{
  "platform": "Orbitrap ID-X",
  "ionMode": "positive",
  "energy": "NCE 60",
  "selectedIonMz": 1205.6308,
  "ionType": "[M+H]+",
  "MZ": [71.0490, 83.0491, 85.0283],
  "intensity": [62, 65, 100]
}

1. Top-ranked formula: C59H96O25
2. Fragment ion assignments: 85.0283 C4H5O2+; 83.0491 C5H7O+; 71.0490 C4H7O+
3. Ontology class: Prenol lipids
4. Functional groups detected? ester; alcohol; glycoside; steroid-type tetracycle
5. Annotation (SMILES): C=C(C)C1CCC2(C(=O)OC3OC(COC4OC(CO)C(OC5OC(C)C(O)C(O)C5O)C(O)C4O)C(O)C(O)C3O)CCC3(C)C(CCC4C5(C)CCC(OC6OCC(O)C(O)C6OC6OC(C)C(O)C(O)C6O)C(C)(C)C5CCC43C)C12
6. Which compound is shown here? Cussosaponin C
7. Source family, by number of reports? Ranunculaceae
